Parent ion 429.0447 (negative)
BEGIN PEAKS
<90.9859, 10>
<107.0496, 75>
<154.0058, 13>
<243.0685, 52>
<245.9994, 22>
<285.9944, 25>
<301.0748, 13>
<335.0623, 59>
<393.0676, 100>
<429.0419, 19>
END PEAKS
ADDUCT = [M+Cl]-
NEUTRAL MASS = 394.0754
FORMULA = C18H19ClN2O4S
FRAGMENTS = 393.0676 C18H18ClN2O4S-; 335.0623 C16H16ClN2O2S-; 301.0748 C16H14ClN2O2-; 285.9944 C11H9ClNO4S-; 243.0685 C14H12ClN2-; 154.0058 C7H5ClNO-; 107.0496 C7H7O-; 90.9859 C2H3O2S-
SMILES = O=C(COc1cccc(C)c1)Nc1ccc(Cl)c(N2CCCS2(=O)=O)c1
INSTRUMENT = Orbitrap ID-X, MSn scans merged into one pseudo-MS2
COLLISION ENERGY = NCE 15/20/40/60 merged
